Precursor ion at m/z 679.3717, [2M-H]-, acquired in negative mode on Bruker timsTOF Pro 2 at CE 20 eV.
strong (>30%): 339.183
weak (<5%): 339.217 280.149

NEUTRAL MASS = 340.1899
PRECURSOR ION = C38H47N8O4-
FRAGMENTS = 339.183 C19H23N4O2-
FORMULA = C19H24N4O2
RDBE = 10
GROUPS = amide, benzene ring, pyrazole
SMILES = c1cccc(C(CC(=O)Nc2ccnn2C2CCCC2)NC(C)=O)c1
